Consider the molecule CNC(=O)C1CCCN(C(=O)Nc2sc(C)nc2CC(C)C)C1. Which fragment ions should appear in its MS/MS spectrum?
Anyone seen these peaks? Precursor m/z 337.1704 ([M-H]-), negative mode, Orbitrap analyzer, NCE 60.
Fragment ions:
41.9979 9 CNO-
72.0447 100
82.0654 2
110.0603 2
139.0867 3
141.1023 71
